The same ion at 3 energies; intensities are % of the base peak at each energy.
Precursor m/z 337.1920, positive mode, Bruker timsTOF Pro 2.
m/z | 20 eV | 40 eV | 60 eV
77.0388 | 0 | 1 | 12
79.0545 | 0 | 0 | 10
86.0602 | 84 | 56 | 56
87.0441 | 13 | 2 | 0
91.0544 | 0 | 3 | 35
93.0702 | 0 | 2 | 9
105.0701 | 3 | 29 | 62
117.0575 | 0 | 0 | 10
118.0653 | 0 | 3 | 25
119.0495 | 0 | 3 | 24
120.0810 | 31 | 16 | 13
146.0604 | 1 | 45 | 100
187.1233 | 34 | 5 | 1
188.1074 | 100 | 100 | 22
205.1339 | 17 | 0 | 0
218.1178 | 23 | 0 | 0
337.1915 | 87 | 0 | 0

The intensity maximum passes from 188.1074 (C12H14NO+) at low energy to 146.0604 (C9H8NO+) at high energy.
ADDUCT: [M+H]+
FRAGMENTS: 218.1178 C13H16NO2+, 205.1339 C12H17N2O+, 188.1074 C12H14NO+, 187.1233 C12H15N2+, 146.0604 C9H8NO+, 120.0810 C8H10N+, 119.0495 C8H7O+, 118.0653 C8H8N+
FORMULA: C21H24N2O2
SMILES: Cc1ccccc1CC(=O)NCCCC(=O)N1Cc2ccccc2C1
NAME: N-[4-(2,3-dihydro-1H-isoindol-2-yl)-4-oxobutyl]-2-(2-methylphenyl)acetamide
